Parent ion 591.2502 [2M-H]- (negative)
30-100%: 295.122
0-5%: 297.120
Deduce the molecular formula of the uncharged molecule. C15H21ClN2O2
Instrument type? Bruker timsTOF Pro 2
Energy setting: 20 eV
Collision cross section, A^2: 234.9
